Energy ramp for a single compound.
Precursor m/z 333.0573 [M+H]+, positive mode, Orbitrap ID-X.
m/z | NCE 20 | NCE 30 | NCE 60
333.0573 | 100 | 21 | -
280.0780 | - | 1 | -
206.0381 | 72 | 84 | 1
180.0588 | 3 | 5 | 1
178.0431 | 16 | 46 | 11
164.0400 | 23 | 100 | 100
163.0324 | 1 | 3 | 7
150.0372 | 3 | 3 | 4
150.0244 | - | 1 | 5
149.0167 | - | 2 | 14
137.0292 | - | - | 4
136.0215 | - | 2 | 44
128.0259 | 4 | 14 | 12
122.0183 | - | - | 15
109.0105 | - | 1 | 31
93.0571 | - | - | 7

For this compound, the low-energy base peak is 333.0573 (C15H14ClN4OS+) and the high-energy base peak is 164.0400 (C8H8N2S+).
FORMULA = C15H13ClN4OS
SMILES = Cn1c(=NNC(=O)Nc2ccc(Cl)cc2)sc2ccccc21
